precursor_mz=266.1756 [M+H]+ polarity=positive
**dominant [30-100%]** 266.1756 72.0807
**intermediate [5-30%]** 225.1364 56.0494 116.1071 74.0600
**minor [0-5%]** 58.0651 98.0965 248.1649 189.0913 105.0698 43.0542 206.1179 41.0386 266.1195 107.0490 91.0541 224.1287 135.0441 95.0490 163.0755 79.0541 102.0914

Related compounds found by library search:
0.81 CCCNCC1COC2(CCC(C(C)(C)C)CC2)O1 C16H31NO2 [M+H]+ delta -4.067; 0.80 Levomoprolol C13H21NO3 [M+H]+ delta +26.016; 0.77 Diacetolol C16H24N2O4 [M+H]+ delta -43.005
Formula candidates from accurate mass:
C8H23N7OS (-0.6 ppm), C15H23NO3 (+2.0 ppm), C12H24FNO4 (-2.3 ppm), C13H25F2NS (+2.8 ppm)
What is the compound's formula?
C15H23NO3
Fragmentation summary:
225.1364 C12H19NO3+, 116.1071 C6H14NO+, 74.0600 C3H8NO+, 72.0807 C4H10N+, 56.0494 C3H6N+
Chemical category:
Benzenoids > Phenol ethers
Annotated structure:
C=CCOc1ccccc1OCC(O)CNC(C)C
Title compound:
oxprenolol
MS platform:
Orbitrap ID-X
CE:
stepped or merged NCE 15/20/60
